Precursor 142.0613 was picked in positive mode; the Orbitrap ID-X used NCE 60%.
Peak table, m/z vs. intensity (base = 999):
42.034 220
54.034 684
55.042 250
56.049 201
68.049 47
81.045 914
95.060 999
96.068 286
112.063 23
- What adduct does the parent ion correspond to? [M+H]+
- Proposed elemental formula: C5H7N3O2
- Best-matching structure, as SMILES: n1(C)c([N+](=O)[O-])cnc1C
- Identity: dimetridazole
